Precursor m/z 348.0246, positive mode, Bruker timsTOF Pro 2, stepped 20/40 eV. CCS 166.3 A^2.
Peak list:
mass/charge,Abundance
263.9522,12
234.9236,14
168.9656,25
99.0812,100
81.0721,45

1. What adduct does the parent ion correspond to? [M+H]+
2. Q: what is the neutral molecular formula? C13H18BrNO3S
3. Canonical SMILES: CC(NS(=O)(=O)c1ccc(Br)cc1C)C1CCOC1
4. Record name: 4-bromo-2-methyl-N-[1-(oxolan-3-yl)ethyl]benzene-1-sulfonamide
